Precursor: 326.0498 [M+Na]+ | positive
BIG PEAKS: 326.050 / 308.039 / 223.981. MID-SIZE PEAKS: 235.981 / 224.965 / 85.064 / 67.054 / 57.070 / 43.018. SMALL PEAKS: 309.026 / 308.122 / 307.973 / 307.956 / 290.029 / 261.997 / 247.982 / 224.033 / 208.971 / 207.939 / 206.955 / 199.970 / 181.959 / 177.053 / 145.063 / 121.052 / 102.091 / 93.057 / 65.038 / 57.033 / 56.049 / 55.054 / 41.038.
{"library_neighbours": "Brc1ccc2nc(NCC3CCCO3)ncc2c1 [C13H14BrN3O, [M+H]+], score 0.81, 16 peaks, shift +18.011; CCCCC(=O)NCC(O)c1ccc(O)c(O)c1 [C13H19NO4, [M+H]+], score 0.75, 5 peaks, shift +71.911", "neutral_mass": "303.0612", "formula": "C13H13N5S2", "rdbe": "10", "groups": "thioether; benzene ring; thiazole", "smiles": "n1c(N2CC(n3nccn3)C2)sc2cccc(SC)c12", "instrument": "Orbitrap ID-X", "collision_energy": "merged NCE 20/30/60"}
